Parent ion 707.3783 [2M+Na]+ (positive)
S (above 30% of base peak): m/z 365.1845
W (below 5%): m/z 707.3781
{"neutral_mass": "342.1943", "formula": "C20H26N2O3", "fragments": "365.1845 C20H26N2NaO3+", "instrument": "Bruker timsTOF Pro 2", "collision_energy": "20 eV", "ccs": "265.1"}
